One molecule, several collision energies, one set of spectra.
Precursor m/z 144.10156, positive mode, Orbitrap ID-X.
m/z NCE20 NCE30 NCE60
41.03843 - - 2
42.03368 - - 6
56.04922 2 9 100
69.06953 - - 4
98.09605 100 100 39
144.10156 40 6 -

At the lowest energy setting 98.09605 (C6H12N+) is the base peak; at the highest, 56.04922 (C3H6N+) is.
Which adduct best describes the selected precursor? [M+H]+. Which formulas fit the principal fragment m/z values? 98.09605 C6H12N+, 56.04922 C3H6N+. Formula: C7H13NO2. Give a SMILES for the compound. CC1CCNC(C(=O)O)C1. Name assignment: 4-methylpiperidine-2-carboxylic acid.
